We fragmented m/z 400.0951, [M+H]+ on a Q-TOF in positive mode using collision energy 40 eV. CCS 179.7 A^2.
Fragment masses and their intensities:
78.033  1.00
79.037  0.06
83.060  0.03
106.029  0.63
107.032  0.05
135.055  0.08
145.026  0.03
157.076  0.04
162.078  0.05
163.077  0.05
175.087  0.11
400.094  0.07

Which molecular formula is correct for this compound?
C17H16F3N3O3S
Annotation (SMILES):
O=C(c1ccccn1)N1CCC(NS(=O)(=O)c2ccccc2C(F)(F)F)C1
Which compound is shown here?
N-[1-(pyridine-2-carbonyl)pyrrolidin-3-yl]-2-(trifluoromethyl)benzene-1-sulfonamide
